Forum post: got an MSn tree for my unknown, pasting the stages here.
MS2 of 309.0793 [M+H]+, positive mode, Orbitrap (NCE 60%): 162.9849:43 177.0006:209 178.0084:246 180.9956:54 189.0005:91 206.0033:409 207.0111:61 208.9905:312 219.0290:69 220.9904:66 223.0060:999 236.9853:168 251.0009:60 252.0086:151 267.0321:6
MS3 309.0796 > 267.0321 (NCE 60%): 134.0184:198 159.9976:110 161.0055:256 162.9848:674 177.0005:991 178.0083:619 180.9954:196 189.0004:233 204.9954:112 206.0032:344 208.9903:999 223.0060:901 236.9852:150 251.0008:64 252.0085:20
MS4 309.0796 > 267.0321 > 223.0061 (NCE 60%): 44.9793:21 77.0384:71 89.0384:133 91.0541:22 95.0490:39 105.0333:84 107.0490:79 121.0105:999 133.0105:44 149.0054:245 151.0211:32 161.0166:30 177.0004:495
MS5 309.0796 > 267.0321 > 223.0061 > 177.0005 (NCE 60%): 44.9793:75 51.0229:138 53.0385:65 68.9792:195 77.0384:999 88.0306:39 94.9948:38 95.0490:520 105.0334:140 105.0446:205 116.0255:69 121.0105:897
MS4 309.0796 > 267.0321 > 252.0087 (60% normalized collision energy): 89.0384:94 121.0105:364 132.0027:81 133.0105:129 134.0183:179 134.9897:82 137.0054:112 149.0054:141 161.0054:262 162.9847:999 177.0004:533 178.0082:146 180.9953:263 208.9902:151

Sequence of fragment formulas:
C15H17O5S+ -(C3H6)-> C12H11O5S+ -(C2H4O)-> C10H7O4S+ -(CH2O2)-> C9H5O2S+
C15H17O5S+ -(C3H6)-> C12H11O5S+ -(CH3)-> C11H8O5S+
Proposed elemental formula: C15H16O5S. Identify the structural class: Isothiochromenes. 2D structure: c1(C(=O)OC(C)C)cc2ccc(OC)c(OC)c2c(=O)s1.
